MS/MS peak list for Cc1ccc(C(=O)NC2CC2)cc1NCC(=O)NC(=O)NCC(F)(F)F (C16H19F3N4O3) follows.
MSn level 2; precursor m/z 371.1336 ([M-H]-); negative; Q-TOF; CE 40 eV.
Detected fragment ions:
m/e;RA;label
246.126;13;
229.098;18;C13H13N2O2-
228.114;25;C13H14N3O-
203.116;2;
201.104;100;C12H13N2O-
146.061;18;C9H8NO-
118.068;2;
Collision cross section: 185.2
